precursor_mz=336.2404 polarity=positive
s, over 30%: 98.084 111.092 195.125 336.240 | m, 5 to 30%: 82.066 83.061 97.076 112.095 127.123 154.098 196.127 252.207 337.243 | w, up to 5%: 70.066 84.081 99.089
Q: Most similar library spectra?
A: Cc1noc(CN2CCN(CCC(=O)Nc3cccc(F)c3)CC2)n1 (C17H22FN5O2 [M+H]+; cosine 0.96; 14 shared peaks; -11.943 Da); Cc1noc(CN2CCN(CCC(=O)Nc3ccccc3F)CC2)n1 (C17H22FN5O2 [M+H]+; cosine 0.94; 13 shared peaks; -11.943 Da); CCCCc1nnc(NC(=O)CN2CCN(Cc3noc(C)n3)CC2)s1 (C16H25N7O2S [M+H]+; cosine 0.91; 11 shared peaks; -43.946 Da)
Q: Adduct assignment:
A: [M+H]+
Q: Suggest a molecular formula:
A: C17H29N5O2
Q: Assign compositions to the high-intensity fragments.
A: 252.207 C14H26N3O+; 195.125 C9H15N4O+; 154.098 C7H12N3O+; 111.092 C6H11N2+; 98.084 C5H10N2+; 97.076 C5H9N2+; 83.061 C4H7N2+; 82.066 C5H8N+
Q: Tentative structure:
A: Cc1noc(CN2CCN(CCC(=O)NC3CCCCC3)CC2)n1
Q: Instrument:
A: Bruker timsTOF Pro 2
Q: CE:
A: stepped 20/40/60 eV
Q: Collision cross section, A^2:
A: 192.8
